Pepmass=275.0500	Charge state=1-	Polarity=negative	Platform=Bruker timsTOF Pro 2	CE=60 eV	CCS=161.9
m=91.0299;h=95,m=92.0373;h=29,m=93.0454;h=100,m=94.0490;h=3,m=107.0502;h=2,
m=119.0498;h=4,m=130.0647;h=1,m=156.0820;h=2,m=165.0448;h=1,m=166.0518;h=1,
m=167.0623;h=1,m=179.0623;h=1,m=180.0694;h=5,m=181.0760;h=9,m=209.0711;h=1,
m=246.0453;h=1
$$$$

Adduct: [M-H]-
Formula: C13H12N2O3S
Smiles: O=S(=O)(Nc1cccnc1)c1ccc2c(c1)COC2
